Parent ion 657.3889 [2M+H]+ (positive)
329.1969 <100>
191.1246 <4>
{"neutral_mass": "328.1899", "formula": "C18H24N4O2", "instrument": "Bruker timsTOF Pro 2", "collision_energy": "20 eV", "ccs": "250.2"}
